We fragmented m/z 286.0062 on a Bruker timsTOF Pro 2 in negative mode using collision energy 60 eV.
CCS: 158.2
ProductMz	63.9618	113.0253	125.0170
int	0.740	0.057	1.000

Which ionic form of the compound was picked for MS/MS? [M-H]-. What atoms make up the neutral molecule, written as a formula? C10H10ClN3O3S. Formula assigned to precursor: C10H9ClN3O3S-. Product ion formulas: 125.0170 C7H6Cl-, 63.9618 O2S-. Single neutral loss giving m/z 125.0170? C3H3N3O3S. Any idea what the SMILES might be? Cn1c(O)nnc1S(=O)(=O)Cc1ccc(Cl)cc1.
